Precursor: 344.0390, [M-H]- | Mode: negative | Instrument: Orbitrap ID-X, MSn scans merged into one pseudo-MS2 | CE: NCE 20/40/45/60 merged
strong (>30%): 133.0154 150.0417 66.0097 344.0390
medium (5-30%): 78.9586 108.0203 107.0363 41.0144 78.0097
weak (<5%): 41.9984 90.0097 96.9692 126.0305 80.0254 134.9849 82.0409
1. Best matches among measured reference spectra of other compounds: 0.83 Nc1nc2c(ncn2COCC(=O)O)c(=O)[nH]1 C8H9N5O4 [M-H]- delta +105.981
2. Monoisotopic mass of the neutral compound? 345.0474
3. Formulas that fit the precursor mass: C10H12N5O7P (-3.4 ppm), C14H12N5O2PS (+3.9 ppm), C7H8ClF4N9O (-4.0 ppm), C16H10F2N3O2P (-4.6 ppm); 53 CHNOPSFCl formulas within 5 ppm
4. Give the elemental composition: C10H12N5O7P
5. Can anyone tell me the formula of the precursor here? C10H11N5O7P-
6. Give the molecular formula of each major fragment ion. 150.0417 C5H4N5O-, 133.0154 C5HN4O-, 108.0203 C4H2N3O-, 78.9586 O3P-, 66.0097 C2N3-
7. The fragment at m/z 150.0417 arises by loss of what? C5H7O6P
8. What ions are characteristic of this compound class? 96.9692 = dihydrogen phosphate; 78.9586 = metaphosphate; 41.9984 = cyanate
9. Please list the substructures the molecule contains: alcohol, phosphate, guanidine
10. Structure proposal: NC1=NC(=O)C2N=CN(C3OC4COP(=O)(O)OC4C3O)C2=N1
